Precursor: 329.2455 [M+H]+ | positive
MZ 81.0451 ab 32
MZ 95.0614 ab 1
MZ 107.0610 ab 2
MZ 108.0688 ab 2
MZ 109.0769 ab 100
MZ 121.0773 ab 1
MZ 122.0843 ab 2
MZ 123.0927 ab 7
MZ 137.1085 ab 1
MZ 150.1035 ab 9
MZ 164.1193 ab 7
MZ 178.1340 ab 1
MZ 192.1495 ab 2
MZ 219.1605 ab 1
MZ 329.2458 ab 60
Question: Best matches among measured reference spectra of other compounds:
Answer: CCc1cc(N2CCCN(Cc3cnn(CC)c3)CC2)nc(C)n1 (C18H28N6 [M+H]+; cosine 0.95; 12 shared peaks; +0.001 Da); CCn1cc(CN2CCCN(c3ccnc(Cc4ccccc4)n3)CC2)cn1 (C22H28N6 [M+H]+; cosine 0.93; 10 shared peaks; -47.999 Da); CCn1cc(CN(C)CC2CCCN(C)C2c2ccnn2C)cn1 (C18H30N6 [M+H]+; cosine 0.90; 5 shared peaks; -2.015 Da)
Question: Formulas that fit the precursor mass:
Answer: C18H28N6 (+2.1 ppm), C17H32F4O (-2.1 ppm), C17H33ClN4 (-3.5 ppm), C15H32N6S (-8.2 ppm); 10 CHNOPSFCl formulas within 10 ppm
Question: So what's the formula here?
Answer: C18H28N6
Question: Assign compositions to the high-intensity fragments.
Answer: 164.1193 C9H14N3+, 150.1035 C8H12N3+, 123.0927 C7H11N2+, 109.0769 C6H9N2+, 81.0451 C4H5N2+
Question: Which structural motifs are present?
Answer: tertiary amine; pyrazole; pyrimidine
Question: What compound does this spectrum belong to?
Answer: 1-[(1-ethyl-1H-pyrazol-4-yl)methyl]-4-[2-(propan-2-yl)pyrimidin-4-yl]-1,4-diazepane
Question: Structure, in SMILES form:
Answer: CCn1cc(CN2CCCN(c3ccnc(C(C)C)n3)CC2)cn1
Question: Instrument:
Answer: Bruker timsTOF Pro 2
Question: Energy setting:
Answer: 20/40/60 eV combined
Question: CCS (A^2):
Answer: 176.6
